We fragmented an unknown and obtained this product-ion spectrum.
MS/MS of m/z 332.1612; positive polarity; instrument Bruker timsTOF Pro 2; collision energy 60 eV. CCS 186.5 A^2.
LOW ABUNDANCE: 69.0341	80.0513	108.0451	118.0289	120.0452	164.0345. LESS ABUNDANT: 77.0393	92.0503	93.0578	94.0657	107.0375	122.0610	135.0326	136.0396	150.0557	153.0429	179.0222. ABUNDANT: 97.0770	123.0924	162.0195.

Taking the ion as [M+H]+, the neutral mass is 332.1612 - 1.0073 = 331.1539 Da.
Formula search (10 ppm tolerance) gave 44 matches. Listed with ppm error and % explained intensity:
C10H21N9O2S +0.1 ppm, 99%
C17H21N3O4 +2.2 ppm, 99%
C12H22ClN7O2 +4.7 ppm, 98%
Result: C17H21N3O4 (+2.2 ppm, RDBE 9). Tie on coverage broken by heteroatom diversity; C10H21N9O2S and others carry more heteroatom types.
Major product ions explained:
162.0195 C8H4NO3+, loss of C9H18N2O
150.0557 C8H8NO2+, loss of C9H14N2O2
123.0924 C7H11N2+, loss of C10H11NO4
122.0610 C7H8NO+, loss of C10H14N2O3
97.0770 C5H9N2+, loss of C12H13NO4
Record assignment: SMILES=n1c(C)cc(C)n1C(C)CC(=O)Nc1ccc(C(=O)O)cc1OC; formula=C17H21N3O4
